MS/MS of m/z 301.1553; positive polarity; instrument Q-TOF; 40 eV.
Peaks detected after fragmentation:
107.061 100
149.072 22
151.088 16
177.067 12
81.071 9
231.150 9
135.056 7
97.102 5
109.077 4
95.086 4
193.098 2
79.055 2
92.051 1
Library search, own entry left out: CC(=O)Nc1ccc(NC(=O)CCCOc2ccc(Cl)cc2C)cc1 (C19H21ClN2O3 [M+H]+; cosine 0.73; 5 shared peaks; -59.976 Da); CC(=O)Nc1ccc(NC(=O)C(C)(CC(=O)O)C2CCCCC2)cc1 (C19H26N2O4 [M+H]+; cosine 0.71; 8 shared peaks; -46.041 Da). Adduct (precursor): [M+H-H2O]+. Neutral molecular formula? C17H22N2O4. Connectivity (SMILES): CC(=O)Nc1ccc(NC(=O)CC2(C(=O)O)CCCCC2)cc1.
